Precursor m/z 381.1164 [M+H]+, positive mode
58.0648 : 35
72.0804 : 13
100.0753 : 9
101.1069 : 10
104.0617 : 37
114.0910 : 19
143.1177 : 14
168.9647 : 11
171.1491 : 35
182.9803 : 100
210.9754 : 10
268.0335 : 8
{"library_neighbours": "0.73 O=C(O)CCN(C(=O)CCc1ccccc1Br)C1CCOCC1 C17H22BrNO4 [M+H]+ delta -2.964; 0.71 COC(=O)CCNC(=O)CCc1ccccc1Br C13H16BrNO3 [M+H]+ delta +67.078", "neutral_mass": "380.1099", "formula": "C18H25BrN2O2", "fragments": "182.9803 C8H8Br+; 171.1491 C9H19N2O+; 114.0910 C6H12NO+; 104.0617 C8H8+; 58.0648 C3H8N+", "smiles": "O=C(CCc1ccccc1Br)N1CCCN(C2CCOC2)CC1", "instrument": "Orbitrap ID-X", "collision_energy": "60% (normalized)"}
